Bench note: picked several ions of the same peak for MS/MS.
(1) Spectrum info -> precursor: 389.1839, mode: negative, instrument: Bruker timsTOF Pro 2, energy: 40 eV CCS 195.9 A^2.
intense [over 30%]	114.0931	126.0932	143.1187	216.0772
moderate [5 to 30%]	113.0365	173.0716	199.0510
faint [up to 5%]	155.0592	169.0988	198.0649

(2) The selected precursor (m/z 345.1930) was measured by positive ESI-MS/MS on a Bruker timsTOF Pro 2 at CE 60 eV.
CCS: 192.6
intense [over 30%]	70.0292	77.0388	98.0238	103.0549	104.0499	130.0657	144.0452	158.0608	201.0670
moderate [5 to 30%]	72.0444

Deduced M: 344.1857 from 389.1839 as [M+HCOO]-, 344.1857 from 345.1930 as [M+H]+.
Which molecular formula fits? C18H24N4O3. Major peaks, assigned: from the [M+H]+ precursor, 201.0670 C11H9N2O2+, 158.0608 C10H8NO+, 130.0657 C9H8N+, 77.0388 C6H5+, 70.0292 C3H4NO+. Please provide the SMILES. CCC(C)NC(=O)CCNC(=O)NCc1cc(-c2ccccc2)no1.
